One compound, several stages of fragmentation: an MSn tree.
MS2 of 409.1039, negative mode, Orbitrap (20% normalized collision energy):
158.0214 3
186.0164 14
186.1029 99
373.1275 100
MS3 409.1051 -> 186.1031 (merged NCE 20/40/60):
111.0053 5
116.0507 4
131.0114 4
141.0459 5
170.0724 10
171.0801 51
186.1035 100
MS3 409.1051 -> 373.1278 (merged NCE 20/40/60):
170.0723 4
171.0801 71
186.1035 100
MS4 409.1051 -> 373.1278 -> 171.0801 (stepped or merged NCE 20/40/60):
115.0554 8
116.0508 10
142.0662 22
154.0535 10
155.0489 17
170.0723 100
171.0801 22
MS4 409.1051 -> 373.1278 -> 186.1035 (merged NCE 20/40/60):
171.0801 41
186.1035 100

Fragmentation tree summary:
C19H17ClF3N4O- -(C8H5ClF3NO)-> C11H12N3-
C19H17ClF3N4O- -(ClH)-> C19H16F3N4O- -(C9H7F3NO)-> C10H9N3-
C19H17ClF3N4O- -(ClH)-> C19H16F3N4O- -(C8H4F3NO)-> C11H12N3-
1. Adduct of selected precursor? [M+Cl]-
2. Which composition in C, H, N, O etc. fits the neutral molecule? C19H17F3N4O
3. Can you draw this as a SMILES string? Cc1nn(C)c(NC(=O)NCc2cc(F)c(F)c(F)c2)c1-c1ccccc1
